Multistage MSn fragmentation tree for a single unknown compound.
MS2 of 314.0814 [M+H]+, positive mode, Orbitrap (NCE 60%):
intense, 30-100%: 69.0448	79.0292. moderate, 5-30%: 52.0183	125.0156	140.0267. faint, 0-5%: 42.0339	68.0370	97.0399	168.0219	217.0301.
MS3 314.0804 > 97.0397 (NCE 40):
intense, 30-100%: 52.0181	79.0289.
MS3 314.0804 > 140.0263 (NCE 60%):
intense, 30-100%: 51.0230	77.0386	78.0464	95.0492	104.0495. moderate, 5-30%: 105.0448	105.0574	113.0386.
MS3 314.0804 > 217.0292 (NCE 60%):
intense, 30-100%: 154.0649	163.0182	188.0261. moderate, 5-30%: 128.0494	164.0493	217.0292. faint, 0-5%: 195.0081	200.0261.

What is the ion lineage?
C15H13ClN5O+ -(C8H6N4O)-> C7H7ClN+
Formula	C15H12ClN5O
Smiles	c1cc(C(=O)Nc2cccc(Cl)c2C)nnc1-n1ccnc1
